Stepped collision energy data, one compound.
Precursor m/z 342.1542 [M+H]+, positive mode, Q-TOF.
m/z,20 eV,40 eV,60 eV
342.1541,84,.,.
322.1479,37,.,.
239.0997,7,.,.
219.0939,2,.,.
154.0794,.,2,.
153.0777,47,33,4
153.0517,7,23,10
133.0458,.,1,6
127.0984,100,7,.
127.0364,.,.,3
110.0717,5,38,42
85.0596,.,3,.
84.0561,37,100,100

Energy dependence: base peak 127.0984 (C5H11N4+) at low CE -> 84.0561 (C3H6N3+) at high CE.
Question: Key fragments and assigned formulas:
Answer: 322.1479 C15H18F2N5O+; 153.0777 C6H9N4O+; 127.0984 C5H11N4+; 110.0717 C5H8N3+; 84.0561 C3H6N3+
Question: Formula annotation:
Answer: C15H18F3N5O
Question: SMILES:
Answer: CC(NC(=O)NCCc1ccc(C(F)(F)F)cc1)c1nncn1C
